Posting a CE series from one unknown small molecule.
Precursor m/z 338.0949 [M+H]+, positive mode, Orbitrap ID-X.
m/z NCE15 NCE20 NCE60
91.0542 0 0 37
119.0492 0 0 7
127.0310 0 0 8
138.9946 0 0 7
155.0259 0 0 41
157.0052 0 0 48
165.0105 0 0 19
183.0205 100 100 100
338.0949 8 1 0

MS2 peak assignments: 183.0205 C9H8ClO2+, 165.0105 C9H6ClO+, 157.0052 C7H6ClO2+, 155.0259 C8H8ClO+, 91.0542 C7H7+. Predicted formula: C17H17ClFNO3. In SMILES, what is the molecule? OC(CNCc1cc(Cl)c2c(c1)OCCO2)c1ccccc1F.
